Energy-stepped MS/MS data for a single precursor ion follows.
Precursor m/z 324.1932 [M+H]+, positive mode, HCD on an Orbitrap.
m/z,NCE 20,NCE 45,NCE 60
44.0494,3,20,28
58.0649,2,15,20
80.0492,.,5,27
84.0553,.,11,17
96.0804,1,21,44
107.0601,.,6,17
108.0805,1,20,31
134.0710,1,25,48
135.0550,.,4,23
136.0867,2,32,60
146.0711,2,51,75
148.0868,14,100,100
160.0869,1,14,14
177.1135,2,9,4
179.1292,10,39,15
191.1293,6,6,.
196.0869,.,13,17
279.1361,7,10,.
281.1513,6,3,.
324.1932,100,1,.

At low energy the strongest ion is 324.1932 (C17H22N7+), but at high energy 148.0868 (C8H10N3+) outgrows it.
{"fragments": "196.0869 C12H10N3+; 179.1292 C9H15N4+; 160.0869 C9H10N3+; 148.0868 C8H10N3+; 146.0711 C8H8N3+; 136.0867 C7H10N3+; 134.0710 C7H8N3+; 108.0805 C7H10N+", "formula": "C17H21N7", "smiles": "Cc1nc(C2CN(C)CC23CN(c2ccc(C#N)c(C)n2)C3)n[nH]1", "name": "2-methyl-6-[6-methyl-8-(5-methyl-4H-1,2,4-triazol-3-yl)-2,6-diazaspiro[3.4]octan-2-yl]pyridine-3-carbonitrile"}
